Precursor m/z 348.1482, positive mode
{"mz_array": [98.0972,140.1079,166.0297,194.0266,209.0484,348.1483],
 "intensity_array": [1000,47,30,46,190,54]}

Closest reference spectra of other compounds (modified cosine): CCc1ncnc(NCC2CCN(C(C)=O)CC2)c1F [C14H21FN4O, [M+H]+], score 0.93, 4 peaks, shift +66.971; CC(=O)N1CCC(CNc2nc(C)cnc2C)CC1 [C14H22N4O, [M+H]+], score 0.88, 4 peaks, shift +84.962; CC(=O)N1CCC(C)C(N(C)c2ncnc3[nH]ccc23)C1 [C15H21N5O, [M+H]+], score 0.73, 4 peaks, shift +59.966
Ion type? [M+H]+
Formula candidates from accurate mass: C18H22ClN3O2 (+2.5 ppm), C9H26N5O5PS (+4.9 ppm), C21H18FN3O (-7.1 ppm); 65 CHNOPSFCl formulas within 10 ppm
So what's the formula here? C18H22ClN3O2
Predicted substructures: amide; methoxy; benzene ring; pyridine; piperidine; aryl chloride
Report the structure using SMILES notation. COc1ccc2ncc(Cl)c(NCC3CCN(C(C)=O)CC3)c2c1
Which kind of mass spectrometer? Bruker timsTOF Pro 2
Collision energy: 40 eV
Collision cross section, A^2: 182.5
